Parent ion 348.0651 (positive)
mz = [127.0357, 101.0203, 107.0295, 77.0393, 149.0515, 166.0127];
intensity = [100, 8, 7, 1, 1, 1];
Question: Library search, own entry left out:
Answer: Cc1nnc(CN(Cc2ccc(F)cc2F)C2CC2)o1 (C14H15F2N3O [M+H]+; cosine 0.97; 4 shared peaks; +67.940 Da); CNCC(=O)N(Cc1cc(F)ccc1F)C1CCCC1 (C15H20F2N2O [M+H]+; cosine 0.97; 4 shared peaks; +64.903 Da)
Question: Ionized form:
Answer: [M+H]+
Question: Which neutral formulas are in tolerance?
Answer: C13H15F2N3O2S2 (+1.3 ppm), C8H13F4N7S2 (-9.1 ppm), C10H11F2N7O3S (-9.8 ppm); 105 CHNOPSFCl formulas within 10 ppm
Question: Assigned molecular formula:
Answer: C13H15F2N3O2S2
Question: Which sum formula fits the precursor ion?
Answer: C13H16F2N3O2S2+
Question: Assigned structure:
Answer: CC(C)Cc1nnc(NS(=O)(=O)Cc2ccc(F)cc2F)s1
Question: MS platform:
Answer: Bruker timsTOF Pro 2
Question: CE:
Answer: 60 eV
Question: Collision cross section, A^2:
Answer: 242.7
